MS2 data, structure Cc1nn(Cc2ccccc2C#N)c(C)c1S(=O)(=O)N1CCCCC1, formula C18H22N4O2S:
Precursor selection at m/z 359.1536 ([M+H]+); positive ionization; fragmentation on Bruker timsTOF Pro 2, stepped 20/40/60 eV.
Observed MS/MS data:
moz <- c(84.081, 89.039, 116.050, 148.043, 154.067, 157.077, 166.066, 167.073, 274.065, 292.076, 359.154)
height <- c(8, 8, 100, 3, 2, 3, 4, 11, 87, 7, 89)
